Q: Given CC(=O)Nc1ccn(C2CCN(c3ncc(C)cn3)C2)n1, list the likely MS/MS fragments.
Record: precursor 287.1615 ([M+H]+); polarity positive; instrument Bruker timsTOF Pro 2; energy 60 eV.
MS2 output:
93.046:100[C5H5N2+] 147.080:69 146.072:50[C8H8N3+] 160.088:34[C9H10N3+] 162.104:32[C9H12N3+] 122.073:24[C6H8N3+] 78.035:19[C5H4N+] 94.054:18[C5H6N2+] 110.072:17[C5H8N3+] 133.077:16[C8H9N2+] 145.076:13[C9H9N2+] 95.061:10[C5H7N2+] 134.074:9[C7H8N3+] 119.061:7[C7H7N2+] 135.092:7[C8H11N2+] 120.056:6[C6H6N3+] 105.046:5[C6H5N2+] 118.053:5[C7H6N2+] 108.057:5[C5H6N3+] 84.057:4[C3H6N3+]
CCS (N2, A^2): 161.2
